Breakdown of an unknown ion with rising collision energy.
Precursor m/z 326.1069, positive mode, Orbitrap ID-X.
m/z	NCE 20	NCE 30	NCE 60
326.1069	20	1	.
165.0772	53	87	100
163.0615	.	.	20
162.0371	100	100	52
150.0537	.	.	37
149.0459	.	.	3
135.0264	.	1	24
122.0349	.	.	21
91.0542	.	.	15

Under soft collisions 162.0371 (C9H8NS+) leads; under hard collisions 165.0772 (C7H9N4O+) leads.
{"adduct": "[M+H]+", "fragments": "165.0772 C7H9N4O+, 163.0615 C7H7N4O+, 162.0371 C9H8NS+, 150.0537 C6H6N4O+, 122.0349 C5H4N3O+", "formula": "C16H15N5OS", "smiles": "c1(N(C)C)ncc(NC(=O)c2nc(-c3ccccc3)cs2)cn1"}
